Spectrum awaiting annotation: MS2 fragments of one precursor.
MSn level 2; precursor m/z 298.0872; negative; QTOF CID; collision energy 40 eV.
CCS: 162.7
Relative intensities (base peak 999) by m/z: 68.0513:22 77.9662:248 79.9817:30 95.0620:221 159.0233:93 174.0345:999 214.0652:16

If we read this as [M-H]-, the neutral should be 298.0872 + 1.0073 = 299.0945 Da.
Considering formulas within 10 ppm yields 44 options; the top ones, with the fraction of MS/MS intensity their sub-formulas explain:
C11H15FN5O2P -0.9 ppm, 100%
C12H17N3O4S +1.7 ppm, 100%
C9H18FN3O5S -2.2 ppm, 100%
C10H19FNO6P +3.6 ppm, 100%
C10H22NO5PS -3.9 ppm, 100%
Coverage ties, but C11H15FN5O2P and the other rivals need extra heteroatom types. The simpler C12H17N3O4S is right (+1.7 ppm; RDBE 6).
Explained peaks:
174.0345 C5H8N3O2S-, loss of C7H8O2
159.0233 C5H7N2O2S-, loss of C7H9NO2
95.0620 C5H7N2-, loss of C7H9NO4S
77.9662 NO2S-, loss of C12H16N2O2
Likely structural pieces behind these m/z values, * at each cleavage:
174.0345 *N(*)S(=O)(=O)c1c(C)cnn1C
159.0233 *S(=O)(=O)c1c(C)cnn1C
95.0620 *c1c(C)cnn1C
Spectrum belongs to 2-[(1,4-dimethyl-1H-pyrazol-5-yl)sulfonyl]-4-methyl-2-azabicyclo[2.1.1]hexane-1-carboxylic acid (C12H17N3O4S); structure given as Cc1cnn(C)c1S(=O)(=O)N1CC2(C)CC1(C(=O)O)C2.
